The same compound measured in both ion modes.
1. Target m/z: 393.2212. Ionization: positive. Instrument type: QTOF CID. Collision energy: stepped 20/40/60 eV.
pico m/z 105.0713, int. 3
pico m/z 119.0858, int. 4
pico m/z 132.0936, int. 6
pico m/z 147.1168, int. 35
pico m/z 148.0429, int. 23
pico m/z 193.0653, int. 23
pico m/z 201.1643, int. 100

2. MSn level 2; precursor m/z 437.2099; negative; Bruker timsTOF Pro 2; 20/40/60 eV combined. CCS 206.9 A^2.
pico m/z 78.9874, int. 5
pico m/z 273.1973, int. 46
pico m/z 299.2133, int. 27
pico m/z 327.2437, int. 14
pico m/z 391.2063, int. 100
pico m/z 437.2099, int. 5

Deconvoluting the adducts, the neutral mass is 392.2139 from 393.2212 as [M+H]+, 392.2117 from 437.2099 as [M+HCOO]-.
Formula: C21H32N2O3S. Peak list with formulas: from the [M+HCOO]- precursor, 391.2063 C21H31N2O3S-; 327.2437 C21H31N2O-; 299.2133 C19H27N2O-; 273.1973 C17H25N2O-; 78.9874 CH3O2S-. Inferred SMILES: CC(C)(C)c1ccc(C2(NC(=O)CN3CCS(=O)(=O)CC3)CCCC2)cc1.
